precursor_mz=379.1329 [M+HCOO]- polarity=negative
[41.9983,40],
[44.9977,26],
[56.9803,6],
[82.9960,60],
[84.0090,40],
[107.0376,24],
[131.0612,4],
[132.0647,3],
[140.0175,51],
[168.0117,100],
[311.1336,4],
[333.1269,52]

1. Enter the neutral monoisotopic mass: 334.1351
2. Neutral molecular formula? C17H22N2O3S
3. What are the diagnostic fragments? 41.9983 = cyanate
4. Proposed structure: CCCCOc1ccc(NC(=O)NCC(O)c2cccs2)cc1
5. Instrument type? Orbitrap ID-X, MSn scans merged into one pseudo-MS2
6. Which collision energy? merged NCE 15/20/40/60
